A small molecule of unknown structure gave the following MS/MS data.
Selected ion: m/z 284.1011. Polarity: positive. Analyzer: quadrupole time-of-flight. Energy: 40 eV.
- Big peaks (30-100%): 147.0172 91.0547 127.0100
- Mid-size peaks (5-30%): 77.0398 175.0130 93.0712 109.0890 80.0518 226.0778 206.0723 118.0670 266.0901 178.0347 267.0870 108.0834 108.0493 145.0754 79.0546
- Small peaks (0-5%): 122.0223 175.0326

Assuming [M+H-NH3]+, what neutral mass results? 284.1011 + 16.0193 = 300.1204 Da.
37 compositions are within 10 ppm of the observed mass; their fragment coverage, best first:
C13H15F3N4O +1.9 ppm, 93%
C9H22FN4O2PS +6.2 ppm, 93%
C11H20F3N2O2P -3.6 ppm, 90%
C11H20N6S2 +4.3 ppm, 90%
C8H18F2N6O2S +7.9 ppm, 88%
Equal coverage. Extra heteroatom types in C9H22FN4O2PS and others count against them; C13H15F3N4O stands (+1.9 ppm, RDBE 7).
Fragment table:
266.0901 C13H11F3N3+, loss of water (H2O)
175.0130 C6H2F3N2O+, loss of C7H11N
147.0172 C5H2F3N2+, loss of C8H11NO
127.0100 C5HF2N2+, loss of C8H12FNO
109.0890 C7H11N+, loss of C6H2F3N2O
91.0547 C7H7+, loss of C6H6F3N3O
79.0546 C6H7+, loss of C7H6F3N3O
Substructure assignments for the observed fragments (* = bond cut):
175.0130 *C(=O)c1cc(C(F)(F)F)ncn1
147.0172 *c1cc(C(F)(F)F)ncn1
109.0890 *C1CC(N)C12CCC2
91.0547 *C1CC(*)C12CCC2
Match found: C13H15F3N4O / NC1CC(NC(=O)c2cc(C(F)(F)F)ncn2)C12CCC2
